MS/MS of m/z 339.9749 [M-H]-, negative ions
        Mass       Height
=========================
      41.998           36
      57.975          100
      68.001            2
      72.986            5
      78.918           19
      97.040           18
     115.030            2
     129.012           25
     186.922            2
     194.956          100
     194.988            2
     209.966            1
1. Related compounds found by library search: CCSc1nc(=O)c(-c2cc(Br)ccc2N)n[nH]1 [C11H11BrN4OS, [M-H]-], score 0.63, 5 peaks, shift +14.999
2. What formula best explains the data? C12H12BrN3O2S
3. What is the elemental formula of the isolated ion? C12H11BrN3O2S-
4. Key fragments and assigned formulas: 129.012 C4H5N2OS-; 97.040 C4H5N2O-; 78.918 Br-; 57.975 CNS-; 41.998 CNO-
5. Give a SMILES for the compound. CCc1nnc(SCC(=O)Nc2cccc(Br)c2)o1
6. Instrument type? Orbitrap ID-X
7. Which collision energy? 60% (normalized)
